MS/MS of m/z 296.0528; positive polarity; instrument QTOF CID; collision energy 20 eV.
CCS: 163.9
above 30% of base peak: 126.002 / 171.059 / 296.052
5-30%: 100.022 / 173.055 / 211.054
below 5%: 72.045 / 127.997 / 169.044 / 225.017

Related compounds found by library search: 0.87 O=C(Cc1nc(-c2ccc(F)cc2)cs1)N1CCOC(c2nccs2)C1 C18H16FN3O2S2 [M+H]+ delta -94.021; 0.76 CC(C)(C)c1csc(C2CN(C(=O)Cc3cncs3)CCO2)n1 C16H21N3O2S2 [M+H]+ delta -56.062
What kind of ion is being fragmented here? [M+H]+
From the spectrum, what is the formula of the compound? C12H13N3O2S2
Which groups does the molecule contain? amide; morpholine; thiazole
Resolved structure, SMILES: O=C(Cc1cncs1)N1CCOC(c2nccs2)C1
